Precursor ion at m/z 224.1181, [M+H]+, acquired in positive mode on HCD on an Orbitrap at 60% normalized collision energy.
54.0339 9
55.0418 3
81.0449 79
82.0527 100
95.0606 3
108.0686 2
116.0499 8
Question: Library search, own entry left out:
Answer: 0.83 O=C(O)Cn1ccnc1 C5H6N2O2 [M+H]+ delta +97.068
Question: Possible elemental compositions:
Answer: C14H13N3 (-0.6 ppm), C6H17N5O2S (+2.4 ppm)
Question: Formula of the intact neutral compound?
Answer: C14H13N3
Question: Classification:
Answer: Imidazopyridines
Question: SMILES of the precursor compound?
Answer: N#Cc1ccc(C2CCCc3cncn32)cc1
Question: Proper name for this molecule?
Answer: Fadrozole
